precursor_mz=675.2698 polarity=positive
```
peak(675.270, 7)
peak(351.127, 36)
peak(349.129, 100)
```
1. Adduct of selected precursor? [2M+Na]+
2. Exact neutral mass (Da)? 326.1397
3. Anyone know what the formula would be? C16H23ClN2O3
4. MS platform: Bruker timsTOF Pro 2
5. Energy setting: 20 eV
6. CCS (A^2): 249.7
